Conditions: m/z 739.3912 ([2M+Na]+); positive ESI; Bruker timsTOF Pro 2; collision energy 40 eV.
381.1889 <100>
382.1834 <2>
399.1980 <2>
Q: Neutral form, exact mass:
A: 358.2005
Q: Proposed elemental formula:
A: C19H26N4O3
Q: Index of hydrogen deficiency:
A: 9
